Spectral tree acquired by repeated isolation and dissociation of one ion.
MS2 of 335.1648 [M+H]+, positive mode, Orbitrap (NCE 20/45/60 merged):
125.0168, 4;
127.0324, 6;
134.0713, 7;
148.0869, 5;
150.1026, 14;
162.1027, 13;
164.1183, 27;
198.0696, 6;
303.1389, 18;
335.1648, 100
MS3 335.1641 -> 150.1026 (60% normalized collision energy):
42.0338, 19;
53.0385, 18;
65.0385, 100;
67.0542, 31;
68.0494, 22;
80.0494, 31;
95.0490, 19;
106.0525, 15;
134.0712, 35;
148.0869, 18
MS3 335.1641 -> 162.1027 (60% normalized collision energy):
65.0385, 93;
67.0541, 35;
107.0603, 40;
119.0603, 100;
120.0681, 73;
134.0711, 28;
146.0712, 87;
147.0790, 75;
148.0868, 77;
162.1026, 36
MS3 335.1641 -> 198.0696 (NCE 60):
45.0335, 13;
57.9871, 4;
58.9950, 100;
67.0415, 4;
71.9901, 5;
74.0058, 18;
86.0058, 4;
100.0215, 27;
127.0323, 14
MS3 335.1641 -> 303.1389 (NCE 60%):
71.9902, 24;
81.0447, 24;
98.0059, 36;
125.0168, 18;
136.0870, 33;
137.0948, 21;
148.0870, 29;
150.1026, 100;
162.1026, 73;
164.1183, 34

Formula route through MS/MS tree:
C15H23N6OS+ -(C7H11N3OS)-> C8H12N3+
C15H23N6OS+ -(C6H11N3OS)-> C9H12N3+
C15H23N6OS+ -(C7H11N3)-> C8H12N3OS+
C15H23N6OS+ -(CH4O)-> C14H19N6S+
1. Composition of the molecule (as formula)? C15H22N6OS
2. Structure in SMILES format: c1nc(C)c(CC)c(N2CCN(c3nc(COC)ns3)CC2)n1
